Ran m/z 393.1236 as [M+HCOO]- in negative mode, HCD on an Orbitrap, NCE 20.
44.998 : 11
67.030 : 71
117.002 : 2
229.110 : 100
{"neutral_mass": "348.1256", "candidate_formulas": "C15H22ClFN2O4 (+0.5 ppm), C16H20N4O3S (-0.6 ppm), C12H24F3N2O2PS (+1.7 ppm), C10H23Cl2FN6O2 (+3.0 ppm); 43 CHNOPSFCl formulas within 5 ppm", "formula": "C16H20N4O3S", "smiles": "CN(C(=O)NCc1ccccc1-n1ccnc1)C1CCS(=O)(=O)C1"}
